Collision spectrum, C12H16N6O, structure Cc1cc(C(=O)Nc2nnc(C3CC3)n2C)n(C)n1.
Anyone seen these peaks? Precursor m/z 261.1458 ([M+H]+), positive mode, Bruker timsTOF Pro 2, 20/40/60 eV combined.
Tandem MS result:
pic 82.0410 intensité 2
pic 83.0250 intensité 12
pic 97.0765 intensité 29
pic 123.0559 intensité 34
pic 125.0463 intensité 2
pic 165.0777 intensité 100
pic 261.1466 intensité 53
CCS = 163.1
